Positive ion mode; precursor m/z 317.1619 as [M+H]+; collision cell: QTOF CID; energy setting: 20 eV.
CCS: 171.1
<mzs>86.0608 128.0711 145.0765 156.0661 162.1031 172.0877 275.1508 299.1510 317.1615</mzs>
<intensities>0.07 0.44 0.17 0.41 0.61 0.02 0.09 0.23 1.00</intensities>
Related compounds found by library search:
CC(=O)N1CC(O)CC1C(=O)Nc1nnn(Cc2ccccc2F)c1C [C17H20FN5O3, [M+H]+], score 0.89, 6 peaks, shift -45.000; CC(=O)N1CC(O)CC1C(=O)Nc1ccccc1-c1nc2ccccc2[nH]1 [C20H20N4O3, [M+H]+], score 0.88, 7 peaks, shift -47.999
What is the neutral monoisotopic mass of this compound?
316.1535
Best-fit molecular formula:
C16H20N4O3
Tentative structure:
CC(=O)N1CCOCC1C(=O)NCc1cn2c(C)cccc2n1
